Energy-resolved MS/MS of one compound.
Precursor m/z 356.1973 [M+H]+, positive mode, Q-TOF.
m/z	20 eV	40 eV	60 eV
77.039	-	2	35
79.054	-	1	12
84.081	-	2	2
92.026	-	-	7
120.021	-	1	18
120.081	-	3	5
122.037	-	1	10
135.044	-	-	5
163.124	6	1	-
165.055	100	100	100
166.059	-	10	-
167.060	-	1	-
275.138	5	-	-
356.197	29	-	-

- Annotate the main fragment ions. 165.055 C9H9O3+; 79.054 C6H7+; 77.039 C6H5+
- Formula: C20H25N3O3
- Identify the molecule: [(7-methoxy-1,3-dioxaindan-5-yl)methyl]({[(2R,3S)-1-methyl-2-(pyridin-3-yl)pyrrolidin-3-yl]methyl})amine
- Give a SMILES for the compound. COc1cc(CNCC2CCN(C)C2c2cccnc2)cc2c1OCO2
